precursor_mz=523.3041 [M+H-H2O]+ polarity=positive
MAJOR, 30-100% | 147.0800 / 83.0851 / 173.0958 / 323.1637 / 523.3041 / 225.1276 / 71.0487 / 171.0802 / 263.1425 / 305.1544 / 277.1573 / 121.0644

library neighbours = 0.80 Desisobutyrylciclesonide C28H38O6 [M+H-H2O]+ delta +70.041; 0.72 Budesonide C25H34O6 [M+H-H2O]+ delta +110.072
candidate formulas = C29H44N6S2 (+0.9 ppm), C32H44O7 (-2.4 ppm), C28H40N6O5 (+2.5 ppm), C23H40F4N6O4 (+4.9 ppm); 104 CHNOPSFCl formulas within 5 ppm
formula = C32H44O7
fragments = 323.1637 C21H23O3+; 263.1425 C19H19O+; 225.1276 C16H17O+; 173.0958 C12H13O+; 171.0802 C12H11O+; 147.0800 C10H11O+; 83.0851 C6H11+; 71.0487 C4H7O+
class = Lipids and lipid-like molecules > Steroids and steroid derivatives > Pregnane steroids
smiles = O=C(COC(=O)C(C)C)C12OC(C3CCCCC3)OC1CC1C3CCC4=CC(=O)C=CC4(C)C3C(O)CC12C
name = Ciclesonide
instrument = Orbitrap ID-X
collision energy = merged NCE 20/30/60
